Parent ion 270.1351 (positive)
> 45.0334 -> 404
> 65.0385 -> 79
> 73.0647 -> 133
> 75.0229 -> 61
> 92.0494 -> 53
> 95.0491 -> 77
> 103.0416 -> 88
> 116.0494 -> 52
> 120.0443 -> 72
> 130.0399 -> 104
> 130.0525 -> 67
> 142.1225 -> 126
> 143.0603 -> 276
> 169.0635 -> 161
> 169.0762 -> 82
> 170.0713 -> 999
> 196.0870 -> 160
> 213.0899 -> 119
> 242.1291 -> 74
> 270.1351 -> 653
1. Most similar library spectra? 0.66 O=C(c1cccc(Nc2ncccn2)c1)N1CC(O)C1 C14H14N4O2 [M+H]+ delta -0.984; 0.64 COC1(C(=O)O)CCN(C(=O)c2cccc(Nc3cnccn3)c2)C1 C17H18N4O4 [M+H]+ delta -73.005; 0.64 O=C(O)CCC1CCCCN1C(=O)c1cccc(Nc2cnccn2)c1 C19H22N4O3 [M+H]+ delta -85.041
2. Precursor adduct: [M+H]+
3. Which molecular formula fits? C14H15N5O
4. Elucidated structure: c1ccc2nc(-c3cn(CCOCC)nn3)cnc2c1
5. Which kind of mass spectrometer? Orbitrap ID-X, MSn scans merged into one pseudo-MS2
6. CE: stepped or merged NCE 20/30/40/60
